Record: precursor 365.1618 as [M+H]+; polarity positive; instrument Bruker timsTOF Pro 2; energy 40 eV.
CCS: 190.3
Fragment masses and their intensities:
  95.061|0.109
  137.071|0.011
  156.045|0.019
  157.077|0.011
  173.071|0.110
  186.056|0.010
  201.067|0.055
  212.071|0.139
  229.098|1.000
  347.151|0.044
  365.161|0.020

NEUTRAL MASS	364.1535
PRECURSOR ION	C20H21N4O3+
FRAGMENTS	229.098 C13H13N2O2+, 212.071 C13H10NO2+, 201.067 C11H9N2O2+, 173.071 C10H9N2O+, 95.061 C5H7N2+
FORMULA	C20H20N4O3
RDBE	13
GROUPS	amide, benzene ring, pyridine, pyrazole
SMILES	C1COc2ccc(-c3cccc(NC(=O)CCc4cnn(C)c4)n3)cc2O1
